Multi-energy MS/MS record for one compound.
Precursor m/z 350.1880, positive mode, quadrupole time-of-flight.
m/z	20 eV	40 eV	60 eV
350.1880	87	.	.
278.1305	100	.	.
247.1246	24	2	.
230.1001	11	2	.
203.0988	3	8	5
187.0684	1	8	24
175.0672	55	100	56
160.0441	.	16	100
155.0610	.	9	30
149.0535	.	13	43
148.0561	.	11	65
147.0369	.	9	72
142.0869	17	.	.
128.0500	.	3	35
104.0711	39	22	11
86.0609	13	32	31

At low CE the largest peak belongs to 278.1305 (C14H17FN3O2+); by high CE, 160.0441 (C9H5FN2+) is largest.
{"adduct": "[M+H]+", "fragments": "278.1305 C14H17FN3O2+, 247.1246 C14H16FN2O+, 230.1001 C14H13FNO+, 187.0684 C11H8FN2+, 175.0672 C10H8FN2+, 160.0441 C9H5FN2+, 149.0535 C8H6FN2+, 148.0561 C9H7FN+", "formula": "C18H24FN3O3", "smiles": "CN(C)C(=O)COCC1CN(c2cccc(F)c2C#N)CC(C)(C)O1"}
